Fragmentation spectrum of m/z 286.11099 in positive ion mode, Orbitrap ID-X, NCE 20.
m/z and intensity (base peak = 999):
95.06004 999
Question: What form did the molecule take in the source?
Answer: [M+H-H2O]+
Question: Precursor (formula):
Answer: C14H16N5S+
Question: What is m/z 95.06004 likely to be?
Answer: C5H7N2+
Question: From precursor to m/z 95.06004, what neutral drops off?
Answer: C9H9N3S
Question: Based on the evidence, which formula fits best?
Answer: C14H17N5OS
Question: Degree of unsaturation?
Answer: 9
Question: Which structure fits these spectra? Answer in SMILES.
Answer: C(c1cn(Cc2cnn(C)c2)nn1)C(C)(O)c1cccs1
